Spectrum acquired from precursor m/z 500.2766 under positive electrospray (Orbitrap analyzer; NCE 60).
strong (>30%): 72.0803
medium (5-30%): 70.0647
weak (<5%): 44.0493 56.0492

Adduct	[M+H]+
Candidate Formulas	C28H33N7O2 (-0.5 ppm), C19H39ClFN7O5 (+1.6 ppm), C25H39F2N3O3S (+2.6 ppm), C22H43FNO8P (-3.4 ppm), C26H32F3N7 (+4.4 ppm); 75 CHNOPSFCl formulas within 5 ppm
Formula	C28H33N7O2
Groups	amide; methoxy; tertiary amine; aniline nitrogen; benzene ring; indole; pyrimidine
Smiles	C=CC(=O)Nc1cc(Nc2nccc(-c3cn(C)c4ccccc34)n2)c(OC)cc1N(C)CCN(C)C
Name	osimertinib
